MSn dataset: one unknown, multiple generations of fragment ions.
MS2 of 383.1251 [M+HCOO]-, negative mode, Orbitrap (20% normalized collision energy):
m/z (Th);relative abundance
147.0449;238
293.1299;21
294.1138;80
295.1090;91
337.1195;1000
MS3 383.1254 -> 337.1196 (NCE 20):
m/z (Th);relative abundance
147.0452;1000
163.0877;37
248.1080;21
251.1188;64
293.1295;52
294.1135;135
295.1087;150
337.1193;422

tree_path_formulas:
C20H19N2O6- -(CH2O2)-> C19H17N2O4-
Composition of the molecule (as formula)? C19H18N2O4
Identify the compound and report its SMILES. CCC(=O)Nc1ccc(NC(=O)CC2OC(=O)c3ccccc32)cc1
